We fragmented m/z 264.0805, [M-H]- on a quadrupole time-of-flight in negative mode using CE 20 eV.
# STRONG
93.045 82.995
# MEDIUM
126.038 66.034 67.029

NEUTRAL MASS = 265.0885
PRECURSOR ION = C12H14N3O2S-
FORMULA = C12H15N3O2S
GROUPS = carboxylic acid, tertiary amine, thiophene, pyrazole
SMILES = CN(CCn1cccn1)Cc1ccsc1C(=O)O
